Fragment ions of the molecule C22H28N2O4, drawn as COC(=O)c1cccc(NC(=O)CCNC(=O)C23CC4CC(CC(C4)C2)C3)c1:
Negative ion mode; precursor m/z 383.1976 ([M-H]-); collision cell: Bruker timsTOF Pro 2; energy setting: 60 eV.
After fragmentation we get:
Mass	Abund	Annotation
204.067	5	C11H10NO3-
178.124	14	C11H16NO-
150.056	100	C8H8NO2-
135.033	62	C7H5NO2-
91.043	52	C6H5N-
CCS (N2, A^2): 197.2
